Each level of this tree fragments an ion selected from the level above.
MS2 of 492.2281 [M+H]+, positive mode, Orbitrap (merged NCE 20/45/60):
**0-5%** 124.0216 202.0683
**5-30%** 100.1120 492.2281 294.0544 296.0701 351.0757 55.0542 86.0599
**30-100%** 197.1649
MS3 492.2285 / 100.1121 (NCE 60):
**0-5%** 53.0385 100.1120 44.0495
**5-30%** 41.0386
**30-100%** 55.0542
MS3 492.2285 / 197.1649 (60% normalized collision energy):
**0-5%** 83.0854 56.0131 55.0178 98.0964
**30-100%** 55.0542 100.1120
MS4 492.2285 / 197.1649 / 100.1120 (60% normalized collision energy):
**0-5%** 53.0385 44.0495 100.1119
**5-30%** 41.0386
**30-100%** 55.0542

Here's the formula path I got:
C23H34N5O5S+, minus C17H20N4O5S gives C6H14N+
C23H34N5O5S+, minus C12H13N3O4S gives C11H21N2O+, minus C5H7NO gives C6H14N+
Which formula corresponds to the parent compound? C23H33N5O5S
Compound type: Benzene and substituted derivatives / Benzenesulfonamides
Predicted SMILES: CC(CCNC(=O)c1nnc(-c2ccc(S(=O)(=O)N3CCOCC3)cc2)o1)N1CCCCCC1
What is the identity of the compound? N-[3-(AZEPAN-1-YL)BUTYL]-5-[4-(MORPHOLINE-4-SULFONYL)PHENYL]-1,3,4-OXADIAZOLE-2-CARBOXAMIDE
